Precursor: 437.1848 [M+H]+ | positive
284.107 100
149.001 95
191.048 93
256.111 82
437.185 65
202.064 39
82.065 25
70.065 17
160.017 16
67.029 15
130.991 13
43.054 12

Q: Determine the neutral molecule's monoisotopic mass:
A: 436.1780
Q: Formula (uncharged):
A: C20H28N4O5S
Q: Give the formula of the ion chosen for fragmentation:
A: C20H29N4O5S+
Q: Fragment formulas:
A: 256.111 C11H18N3O2S+, 202.064 C7H12N3O2S+, 191.048 C6H11N2O3S+
Q: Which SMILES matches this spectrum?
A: COc1cc(NC(=O)C2CCN(S(=O)(=O)c3cn(C(C)C)cn3)CC2)cc(OC)c1
Q: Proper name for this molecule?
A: N-(3,5-DIMETHOXYPHENYL)-1-{[1-(PROPAN-2-YL)-1H-IMIDAZOL-4-YL]SULFONYL}PIPERIDINE-4-CARBOXAMIDE
Q: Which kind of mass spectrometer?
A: Orbitrap ID-X, MSn scans merged into one pseudo-MS2
Q: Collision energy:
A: NCE 20/30/40/60 merged
